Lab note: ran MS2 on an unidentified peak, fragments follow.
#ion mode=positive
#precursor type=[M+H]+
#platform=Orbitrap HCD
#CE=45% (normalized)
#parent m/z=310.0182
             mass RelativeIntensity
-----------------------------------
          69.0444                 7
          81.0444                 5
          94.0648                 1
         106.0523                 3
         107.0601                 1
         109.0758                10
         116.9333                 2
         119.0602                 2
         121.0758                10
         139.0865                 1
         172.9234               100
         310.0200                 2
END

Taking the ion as [M+H]+, the neutral mass is 310.0182 - 1.0073 = 309.0109 Da.
Elemental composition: C12H12BrN3O2, -1.2 ppm, RDBE 8.
Top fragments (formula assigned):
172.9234 C5H2BrO2+, loss of C7H11N3
121.0758 C7H9N2+, loss of C5H4BrNO2
109.0758 C6H9N2+, loss of C6H4BrNO2
81.0444 C4H5N2+, loss of C8H8BrNO2
69.0444 C3H5N2+, loss of C9H8BrNO2
ID: C1C(Cn2ccnc2)CN1C(=O)c1ccc(Br)o1  FORMULA: C12H12BrN3O2
